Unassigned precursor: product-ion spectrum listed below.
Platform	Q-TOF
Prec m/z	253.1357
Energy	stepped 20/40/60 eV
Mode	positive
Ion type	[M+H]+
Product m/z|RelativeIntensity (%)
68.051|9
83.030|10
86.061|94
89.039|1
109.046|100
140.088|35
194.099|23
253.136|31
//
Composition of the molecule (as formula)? C13H17FN2O2. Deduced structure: c1(F)ccc(CN(C)C(=O)C2CC(O)CN2)cc1.
